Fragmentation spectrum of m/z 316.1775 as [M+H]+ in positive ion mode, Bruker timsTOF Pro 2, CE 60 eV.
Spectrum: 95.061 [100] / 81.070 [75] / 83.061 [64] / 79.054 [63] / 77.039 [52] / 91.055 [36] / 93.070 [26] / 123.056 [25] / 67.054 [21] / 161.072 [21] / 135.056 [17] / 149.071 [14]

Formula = C16H21N5O2
Groups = amide
Smiles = c1(C)cn2nnc(C(=O)NC(C)C3CC4CCC3C4)c2c(=O)[nH]1
